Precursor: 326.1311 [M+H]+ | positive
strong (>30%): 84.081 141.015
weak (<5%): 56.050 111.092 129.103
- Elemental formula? C15H17F2N3O3
- Canonical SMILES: O=C(CNC(=O)c1ccc(F)c(F)c1)NC1CCCCNC1=O
- Instrument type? Orbitrap ID-X
- Collision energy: 60% (normalized)
